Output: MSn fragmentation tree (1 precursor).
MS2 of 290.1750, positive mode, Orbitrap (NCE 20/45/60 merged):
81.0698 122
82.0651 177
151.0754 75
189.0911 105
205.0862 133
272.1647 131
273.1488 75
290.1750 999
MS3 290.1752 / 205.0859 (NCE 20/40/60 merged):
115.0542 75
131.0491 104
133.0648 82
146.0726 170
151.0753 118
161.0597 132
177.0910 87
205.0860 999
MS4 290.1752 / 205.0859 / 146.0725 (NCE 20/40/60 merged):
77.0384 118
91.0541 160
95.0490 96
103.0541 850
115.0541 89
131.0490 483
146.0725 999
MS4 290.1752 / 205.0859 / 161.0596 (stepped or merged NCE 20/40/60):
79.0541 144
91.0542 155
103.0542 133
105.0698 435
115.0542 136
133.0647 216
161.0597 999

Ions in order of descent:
C17H24NO3+, minus C5H11N gives C12H13O3+, minus C2H3O2 gives C10H10O+
C17H24NO3+, minus C5H11N gives C12H13O3+, minus C2H4O gives C10H9O2+
{"adduct": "[M+H]+", "formula": "C17H23NO3", "class": "Indanones", "smiles": "c12cc(OC)c(OC)cc1CC(CC1CCNCC1)C2=O"}
